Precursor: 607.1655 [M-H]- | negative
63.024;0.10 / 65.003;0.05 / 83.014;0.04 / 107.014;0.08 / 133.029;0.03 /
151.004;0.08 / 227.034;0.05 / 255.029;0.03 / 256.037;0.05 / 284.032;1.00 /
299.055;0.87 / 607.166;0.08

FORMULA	C28H32O15
PRECURSOR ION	C28H31O15-
FRAGMENTS	299.055 C16H11O6-; 284.032 C15H8O6-; 256.037 C14H8O5-; 151.004 C7H3O4-; 107.014 C6H3O2-; 83.014 C4H3O2-; 65.003 C4HO-; 63.024 C5H3-
DIAGNOSTIC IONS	151.004 = flavonoid A-ring RDA ion (1,3A-)
CLASS	Flavonoid glycosides
NP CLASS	Shikimates and Phenylpropanoids; Flavonoids; Flavones
SMILES	COc1ccc(-c2cc(=O)c3c(O)cc(OC4OC(COC5OC(C)C(O)C(O)C5O)C(O)C(O)C4O)cc3o2)cc1O
NAME	diosmin
REPORTED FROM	Citrus reticulata, Citrus deliciosa, Pratia nummularia, among others
INSTRUMENT	Orbitrap ID-X, MSn scans merged into one pseudo-MS2
COLLISION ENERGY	merged NCE 20/30/40/60
